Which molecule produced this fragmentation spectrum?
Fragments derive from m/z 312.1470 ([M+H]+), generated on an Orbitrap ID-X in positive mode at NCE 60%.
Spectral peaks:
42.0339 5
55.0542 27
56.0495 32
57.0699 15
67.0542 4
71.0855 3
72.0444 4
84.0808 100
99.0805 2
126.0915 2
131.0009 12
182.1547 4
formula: C15H22ClN3O2
smiles: CC(C)(C)CC(=O)N1CCC(Oc2ncc(Cl)cn2)CC1
